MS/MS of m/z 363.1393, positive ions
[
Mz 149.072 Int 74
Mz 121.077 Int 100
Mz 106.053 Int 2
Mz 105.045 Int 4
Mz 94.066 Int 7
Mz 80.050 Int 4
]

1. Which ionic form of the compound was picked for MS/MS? [M+H]+
2. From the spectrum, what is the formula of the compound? C18H20ClFN4O
3. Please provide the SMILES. Cn1ncc(C(=O)NC2CCN(c3ccc(Cl)c(F)c3)C2)c1C1CC1
4. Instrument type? Bruker timsTOF Pro 2
5. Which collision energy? 40 eV
6. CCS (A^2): 187.5
